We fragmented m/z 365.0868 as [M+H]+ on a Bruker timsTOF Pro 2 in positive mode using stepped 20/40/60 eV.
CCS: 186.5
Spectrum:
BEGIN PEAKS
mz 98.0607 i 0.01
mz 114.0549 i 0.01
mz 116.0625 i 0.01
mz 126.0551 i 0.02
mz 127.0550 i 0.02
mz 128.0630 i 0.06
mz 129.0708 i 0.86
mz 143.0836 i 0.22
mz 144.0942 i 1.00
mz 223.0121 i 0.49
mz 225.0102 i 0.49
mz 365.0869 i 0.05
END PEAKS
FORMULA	C17H21BrN2O2
GROUPS	amide, lactam, benzene ring, aryl bromide
SMILES	CC1(C)Cc2c(Br)cccc2C1NC(=O)C1CCC(=O)NC1
